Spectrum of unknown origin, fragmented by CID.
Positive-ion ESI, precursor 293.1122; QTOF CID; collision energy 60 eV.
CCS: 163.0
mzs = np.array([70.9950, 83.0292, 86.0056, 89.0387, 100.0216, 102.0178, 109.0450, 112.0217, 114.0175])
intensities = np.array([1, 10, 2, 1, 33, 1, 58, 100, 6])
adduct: [M+H]+
diagnostic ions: 109.0450 = fluorobenzyl
formula: C15H17FN2OS
smiles: CCN(CCc1nccs1)C(=O)Cc1cccc(F)c1
